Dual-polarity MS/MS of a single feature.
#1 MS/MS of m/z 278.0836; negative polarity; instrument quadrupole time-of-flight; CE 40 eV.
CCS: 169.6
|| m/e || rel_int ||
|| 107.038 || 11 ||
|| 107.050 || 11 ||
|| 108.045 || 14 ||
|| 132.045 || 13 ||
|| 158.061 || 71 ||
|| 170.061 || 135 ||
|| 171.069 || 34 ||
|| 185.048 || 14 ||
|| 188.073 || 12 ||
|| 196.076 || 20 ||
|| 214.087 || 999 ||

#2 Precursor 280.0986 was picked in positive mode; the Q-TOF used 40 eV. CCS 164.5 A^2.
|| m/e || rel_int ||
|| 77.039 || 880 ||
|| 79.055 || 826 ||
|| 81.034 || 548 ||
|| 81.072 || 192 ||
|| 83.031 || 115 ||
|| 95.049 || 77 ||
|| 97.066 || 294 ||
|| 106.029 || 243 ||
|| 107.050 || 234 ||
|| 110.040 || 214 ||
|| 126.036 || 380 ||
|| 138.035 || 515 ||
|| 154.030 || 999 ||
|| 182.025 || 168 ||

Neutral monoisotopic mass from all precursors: 279.0909 from 278.0836 as [M-H]-, 279.0913 from 280.0986 as [M+H]+.
1. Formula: C14H14FNO4
2. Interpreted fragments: from the [M-H]- precursor, 214.087 C13H12NO2-
3. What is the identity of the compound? 3-fluoro-4-{7-oxabicyclo[2.2.1]heptane-2-amido}benzoic acid
4. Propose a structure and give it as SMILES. O=C(O)c1ccc(NC(=O)C2CC3CCC2O3)c(F)c1
